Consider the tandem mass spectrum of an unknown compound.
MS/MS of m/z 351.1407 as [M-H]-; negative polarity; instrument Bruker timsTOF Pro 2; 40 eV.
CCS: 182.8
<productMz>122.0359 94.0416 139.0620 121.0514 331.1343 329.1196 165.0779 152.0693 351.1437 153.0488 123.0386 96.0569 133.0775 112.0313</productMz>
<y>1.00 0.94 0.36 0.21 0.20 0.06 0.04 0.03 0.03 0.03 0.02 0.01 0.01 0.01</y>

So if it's [M-H]-, the molecule itself is 351.1407 + 1.0073 = 352.1480 Da.
Of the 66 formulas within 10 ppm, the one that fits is C15H21FN6OS (-0.5 ppm, RDBE 8).
With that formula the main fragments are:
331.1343 C15H19N6OS-, loss of hydrogen fluoride (FH)
165.0779 C7H9N4O-, loss of C8H11FN2S
152.0693 C6H8N4O-, loss of C9H12FN2S
139.0620 C5H7N4O-, loss of C10H13FN2S
122.0359 C5H4N3O-, loss of C10H16FN3S
121.0514 C5H5N4-, loss of C10H15FN2OS
94.0416 C4H4N3-, loss of C11H16FN3OS
Portions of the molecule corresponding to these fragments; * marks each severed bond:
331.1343 *C1CC(CNC(=O)CCc2nnc[nH]2)N(Cc2csc(C)n2)C1
165.0779 *C(*)CNC(=O)CCc1nnc[nH]1
152.0693 *CNC(=O)CCc1nnc[nH]1
139.0620 *NC(=O)CCc1nnc[nH]1
Formula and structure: C15H21FN6OS; Cc1nc(CN2CC(F)CC2CNC(=O)CCc2nnc[nH]2)cs1
